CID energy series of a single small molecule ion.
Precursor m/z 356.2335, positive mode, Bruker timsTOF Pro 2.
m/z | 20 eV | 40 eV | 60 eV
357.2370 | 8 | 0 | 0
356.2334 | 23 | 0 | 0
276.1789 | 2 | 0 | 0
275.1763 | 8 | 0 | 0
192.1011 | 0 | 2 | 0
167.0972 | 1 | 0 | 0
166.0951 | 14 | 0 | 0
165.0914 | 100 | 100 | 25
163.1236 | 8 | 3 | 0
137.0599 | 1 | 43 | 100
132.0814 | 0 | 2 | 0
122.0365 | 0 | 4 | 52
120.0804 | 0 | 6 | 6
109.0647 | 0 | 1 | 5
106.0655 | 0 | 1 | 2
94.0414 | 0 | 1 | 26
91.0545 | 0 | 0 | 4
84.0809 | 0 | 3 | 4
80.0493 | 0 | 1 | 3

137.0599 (C8H9O2+) becomes the base peak at high energy, while 165.0914 (C10H13O2+) holds that role at low energy.
1. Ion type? [M+H]+
2. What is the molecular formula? C21H29N3O2
3. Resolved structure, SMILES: CCOc1cc(CNCC2CCN(C)C2c2cccnc2)ccc1OC
